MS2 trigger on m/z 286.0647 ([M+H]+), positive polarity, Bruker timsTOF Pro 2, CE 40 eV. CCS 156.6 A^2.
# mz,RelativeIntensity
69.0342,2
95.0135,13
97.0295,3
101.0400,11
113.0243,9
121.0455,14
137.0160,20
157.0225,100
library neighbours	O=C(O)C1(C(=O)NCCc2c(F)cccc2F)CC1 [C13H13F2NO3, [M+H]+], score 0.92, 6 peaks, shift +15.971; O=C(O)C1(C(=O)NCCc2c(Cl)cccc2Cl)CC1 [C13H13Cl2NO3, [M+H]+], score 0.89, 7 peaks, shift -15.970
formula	C13H13ClFNO3
groups	carboxylic acid; amide; benzene ring; aryl fluoride; aryl chloride
smiles	O=C(O)C1(C(=O)NCCc2c(F)cccc2Cl)CC1
